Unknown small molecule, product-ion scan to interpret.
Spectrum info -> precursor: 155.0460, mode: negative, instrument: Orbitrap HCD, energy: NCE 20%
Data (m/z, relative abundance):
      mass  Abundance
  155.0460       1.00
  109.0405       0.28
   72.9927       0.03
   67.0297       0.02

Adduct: [M-H]-
Neutral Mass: 156.0535
Precursor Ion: C6H7N2O3-
Fragments: 109.0405 C5H5N2O-; 72.9927 C2HO3-
Formula: C6H8N2O3
Rdbe: 4
Groups: carboxylic acid; alcohol; imidazole
Smiles: Cn1cncc1C(O)C(=O)O
